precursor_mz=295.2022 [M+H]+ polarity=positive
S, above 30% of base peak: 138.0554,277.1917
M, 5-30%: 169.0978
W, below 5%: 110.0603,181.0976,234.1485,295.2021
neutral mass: 294.1943
formula: C16H26N2O3
precursor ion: C16H27N2O3+
fragments: 277.1917 C16H25N2O2+, 169.0978 C8H13N2O2+, 138.0554 C7H8NO2+, 110.0603 C6H8NO+
smiles: CNC(=O)c1ccc(CN(C)CC2(O)CCC(C)CC2)o1
instrument: Bruker timsTOF Pro 2
collision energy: 20 eV
ccs: 168.0
